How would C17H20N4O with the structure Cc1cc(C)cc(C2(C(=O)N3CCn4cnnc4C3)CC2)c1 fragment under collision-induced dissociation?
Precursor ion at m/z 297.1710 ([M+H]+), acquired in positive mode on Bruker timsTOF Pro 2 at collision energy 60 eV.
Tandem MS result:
peakList = [(130.078, 100), (105.070, 87), (129.070, 83), (115.055, 70), (128.062, 55), (91.054, 24), (145.102, 21), (117.070, 20), (127.055, 17), (143.086, 13), (103.055, 11), (77.039, 10)]
